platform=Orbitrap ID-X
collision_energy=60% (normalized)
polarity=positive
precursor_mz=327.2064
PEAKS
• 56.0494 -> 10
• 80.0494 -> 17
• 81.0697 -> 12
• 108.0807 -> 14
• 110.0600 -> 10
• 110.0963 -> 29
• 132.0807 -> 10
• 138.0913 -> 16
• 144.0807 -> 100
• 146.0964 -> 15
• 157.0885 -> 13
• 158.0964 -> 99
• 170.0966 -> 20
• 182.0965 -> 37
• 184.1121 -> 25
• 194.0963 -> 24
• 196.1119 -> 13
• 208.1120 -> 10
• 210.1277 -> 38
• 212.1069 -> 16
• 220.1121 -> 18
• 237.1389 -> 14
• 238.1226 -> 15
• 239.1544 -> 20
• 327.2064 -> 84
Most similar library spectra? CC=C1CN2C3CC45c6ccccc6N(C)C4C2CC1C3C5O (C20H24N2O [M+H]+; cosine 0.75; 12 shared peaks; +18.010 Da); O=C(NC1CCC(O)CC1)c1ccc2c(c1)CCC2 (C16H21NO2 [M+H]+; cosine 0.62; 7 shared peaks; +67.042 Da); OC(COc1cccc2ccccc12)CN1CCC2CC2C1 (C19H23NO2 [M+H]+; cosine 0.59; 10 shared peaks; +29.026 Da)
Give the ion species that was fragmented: [M+H]+
Elemental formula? C20H26N2O2
Can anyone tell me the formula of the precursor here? C20H27N2O2+
Which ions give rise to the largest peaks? 239.1544 C16H19N2+; 210.1277 C15H16N+; 194.0963 C14H12N+; 184.1121 C13H14N+; 182.0965 C13H12N+; 170.0966 C12H12N+; 158.0964 C11H12N+; 144.0807 C10H10N+
Natural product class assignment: Alkaloids / Tryptophan alkaloids / Corynanthe type
Compound: ajmaline
Elucidated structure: CN1c2ccccc2C23CC4C(C5CC(C12)N4C(O)C5CC)C3O
